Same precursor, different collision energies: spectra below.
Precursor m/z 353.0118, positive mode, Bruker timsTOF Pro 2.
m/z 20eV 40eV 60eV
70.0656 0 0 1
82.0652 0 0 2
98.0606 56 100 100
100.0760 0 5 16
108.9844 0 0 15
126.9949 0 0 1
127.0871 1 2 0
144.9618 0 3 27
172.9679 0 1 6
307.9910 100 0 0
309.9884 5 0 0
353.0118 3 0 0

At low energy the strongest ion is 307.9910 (C11H12Cl2NO3S+), but at high energy 98.0606 (C5H8NO+) outgrows it.
1. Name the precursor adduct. [M+H]+
2. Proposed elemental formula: C12H14Cl2N2O4S
3. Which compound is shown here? (2R,3S)-4-(2,3-dichlorobenzenesulfonyl)-2-methylmorpholine-3-carboxamide
4. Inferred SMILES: CC1OCCN(S(=O)(=O)c2cccc(Cl)c2Cl)C1C(N)=O
